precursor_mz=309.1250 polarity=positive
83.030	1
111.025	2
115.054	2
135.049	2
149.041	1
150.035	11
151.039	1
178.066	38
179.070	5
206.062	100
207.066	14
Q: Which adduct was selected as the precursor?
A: [M+H]+
Q: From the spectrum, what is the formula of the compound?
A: C15H17FN2O4
Q: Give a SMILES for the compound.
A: CC(CNC(=O)c1cc(N2CCCC2=O)ccc1F)C(=O)O
Q: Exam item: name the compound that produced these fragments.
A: 3-{[2-fluoro-5-(2-oxopyrrolidin-1-yl)phenyl]formamido}-2-methylpropanoic acid
Q: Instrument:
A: Bruker timsTOF Pro 2
Q: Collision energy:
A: 40 eV
Q: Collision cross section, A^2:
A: 171.5
